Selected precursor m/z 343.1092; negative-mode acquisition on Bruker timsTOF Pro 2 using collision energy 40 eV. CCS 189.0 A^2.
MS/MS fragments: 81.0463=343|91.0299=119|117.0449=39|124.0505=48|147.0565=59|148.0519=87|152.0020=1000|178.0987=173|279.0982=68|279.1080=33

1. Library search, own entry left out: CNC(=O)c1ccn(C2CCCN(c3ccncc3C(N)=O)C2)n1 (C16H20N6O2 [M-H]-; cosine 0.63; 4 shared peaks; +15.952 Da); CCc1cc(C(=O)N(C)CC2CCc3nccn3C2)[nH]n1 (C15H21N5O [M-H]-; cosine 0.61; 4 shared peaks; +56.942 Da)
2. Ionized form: [M-H]-
3. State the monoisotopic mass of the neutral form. 344.1152
4. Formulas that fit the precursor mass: C18H17FN2O4 (-2.2 ppm), C16H17ClN6O (+3.6 ppm), C16H16F4N2O2 (+4.9 ppm), C13H17FN4O6 (+9.5 ppm); 81 CHNOPSFCl formulas within 10 ppm
5. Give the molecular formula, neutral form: C16H17ClN6O
6. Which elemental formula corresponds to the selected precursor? C16H16ClN6O-
7. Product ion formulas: 178.0987 C9H12N3O-; 152.0020 C6H3ClN3-; 81.0463 C4H5N2-
8. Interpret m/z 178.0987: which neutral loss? C7H4ClN3
9. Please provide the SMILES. n1(C)cc(C(=O)NC2CCN(c3ncc(C#N)cc3Cl)CC2)cn1
